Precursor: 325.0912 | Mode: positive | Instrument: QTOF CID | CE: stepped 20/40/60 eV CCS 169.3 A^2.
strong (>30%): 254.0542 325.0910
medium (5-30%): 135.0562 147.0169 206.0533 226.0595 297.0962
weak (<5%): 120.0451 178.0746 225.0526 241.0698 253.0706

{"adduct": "[M+H]+", "precursor_ion": "C14H12F3N4O2+", "neutral_losses": "CO (carbon monoxide) to 297.0962", "formula": "C14H11F3N4O2", "groups": "lactam, aniline nitrogen, benzene ring, pyrimidine, trifluoromethyl", "smiles": "CC1Oc2ccc(Nc3nccc(C(F)(F)F)n3)cc2NC1=O"}
